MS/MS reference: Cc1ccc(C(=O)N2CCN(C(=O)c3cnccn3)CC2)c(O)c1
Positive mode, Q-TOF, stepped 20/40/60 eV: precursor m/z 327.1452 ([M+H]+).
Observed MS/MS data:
77.0387 123
79.0292 39
79.0546 50
107.0246 21
107.0495 120
135.0447 999
150.0668 88
193.1090 188
CCS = 176.2
